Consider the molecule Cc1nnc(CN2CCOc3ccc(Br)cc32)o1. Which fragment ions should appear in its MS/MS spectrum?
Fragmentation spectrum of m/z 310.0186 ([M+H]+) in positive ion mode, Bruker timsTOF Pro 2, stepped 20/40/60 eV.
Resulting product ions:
TALL	225.9870
MEDIUM	197.9556 119.0368 142.9497 146.0606
SHORT	170.9456 154.9496 147.0687 231.1018
Collision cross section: 160.0
